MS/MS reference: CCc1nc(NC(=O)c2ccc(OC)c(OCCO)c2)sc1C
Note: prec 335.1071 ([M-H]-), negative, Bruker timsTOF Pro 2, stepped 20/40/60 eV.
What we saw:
strong (>30%): 140.0417 [C6H8N2S-] 335.1076 [C16H19N2O4S-]
medium (5-30%): 175.0154 235.0728 275.0507 [C13H11N2O3S-] 276.0574 [C13H12N2O3S-] 291.0814 [C14H15N2O3S-]
weak (<5%): 106.0541 161.0358 189.0310 191.0464 290.0737 [C14H14N2O3S-]
